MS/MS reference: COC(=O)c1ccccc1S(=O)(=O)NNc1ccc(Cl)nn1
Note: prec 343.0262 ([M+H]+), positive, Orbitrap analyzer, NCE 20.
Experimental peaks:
Mz:87.995 | int:3 / Mz:143.012 | int:100 | ion:C4H4ClN4+ / Mz:144.020 | int:23 / Mz:183.011 | int:47 | ion:C8H7O3S+ / Mz:199.006 | int:30 / Mz:311.000 | int:11 | ion:C11H8ClN4O3S+ / Mz:343.026 | int:10 | ion:C12H12ClN4O4S+
